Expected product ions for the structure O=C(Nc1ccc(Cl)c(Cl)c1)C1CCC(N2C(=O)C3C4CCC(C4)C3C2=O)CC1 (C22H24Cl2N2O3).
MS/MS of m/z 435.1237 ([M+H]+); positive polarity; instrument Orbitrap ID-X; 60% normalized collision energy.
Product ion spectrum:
>30% | 166.0858 [C9H12NO2+]
5-30% | 81.0695 [C6H9+]	120.0803 [C8H10N+]	121.0644 [C8H9O+]	148.0752 [C9H10NO+]
<5% | 246.1483 [C15H20NO2+]
